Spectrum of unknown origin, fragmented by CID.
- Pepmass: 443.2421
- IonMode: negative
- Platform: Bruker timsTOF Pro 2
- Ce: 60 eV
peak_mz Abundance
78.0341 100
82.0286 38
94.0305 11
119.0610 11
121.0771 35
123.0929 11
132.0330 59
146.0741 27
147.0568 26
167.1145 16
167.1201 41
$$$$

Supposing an [M+HCOO]- ion, M works out to 443.2421 - 44.9982 = 398.2439 Da.
Accurate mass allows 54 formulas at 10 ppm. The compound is C21H30N6O2 (+2.2 ppm, 10 rings plus double bonds).
Observed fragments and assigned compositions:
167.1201 C9H15N2O-, loss of C13H16N4O3
147.0568 C8H7N2O-, loss of C14H24N4O3
146.0741 C8H8N3-, loss of C14H23N3O4
123.0929 C7H11N2-, loss of C15H20N4O4
121.0771 C7H9N2-, loss of C15H22N4O4
119.0610 C7H7N2-, loss of C15H24N4O4
94.0305 C5H4NO-, loss of C17H27N5O3
82.0286 C4H4NO-, loss of C18H27N5O3
78.0341 C5H4N-, loss of C17H27N5O4
Suggested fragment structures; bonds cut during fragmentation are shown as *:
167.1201 *NCC1CC(=O)N(C(C)(C)C)C1*
147.0568 *C(=O)NC(C)c1cccnc1
123.0929 *NC(C)c1cccnc1
121.0771 *NC(C)c1cccnc1
All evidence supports C21H30N6O2 with the connectivity CC(NC(=O)NCC1CC(=O)N(C(C)(C)C)C1c1cnn(C)c1)c1cccnc1.
